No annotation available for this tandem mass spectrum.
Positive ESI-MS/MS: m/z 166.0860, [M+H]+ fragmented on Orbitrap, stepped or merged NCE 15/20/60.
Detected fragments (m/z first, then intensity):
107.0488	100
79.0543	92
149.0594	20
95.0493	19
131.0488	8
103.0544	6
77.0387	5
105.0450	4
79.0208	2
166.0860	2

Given [M+H]+, one obtains M = 166.0860 - 1.0073 = 165.0787 Da.
Neutral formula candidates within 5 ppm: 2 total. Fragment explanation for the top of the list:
C9H11NO2 -1.5 ppm, 92%
C4H12ClN5 +3.6 ppm, 0%
For C9H11NO2, m/z 79.0543 corresponds to C6H7+; C4H12ClN5 offers no such fragment.
We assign C9H11NO2, which fits the MS/MS peaks best (-1.5 ppm; RDBE = 5).
Main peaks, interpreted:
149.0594 C9H9O2+, loss of ammonia (H3N)
131.0488 C9H7O+, loss of H5NO
103.0544 C8H7+, loss of CH5NO2
79.0543 C6H7+, loss of C3H5NO2
77.0387 C6H5+, loss of C3H7NO2; phenyl
Pieces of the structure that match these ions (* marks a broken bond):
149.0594 *C(CC(=O)O)c1ccccc1
131.0488 *C(=O)CC(*)c1ccccc1
103.0544 *CC(*)c1ccccc1
79.0543 *c1ccccc1
Output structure NC(CC(=O)O)c1ccccc1, formula C9H11NO2.
Classification: Carboxylic acids and derivatives
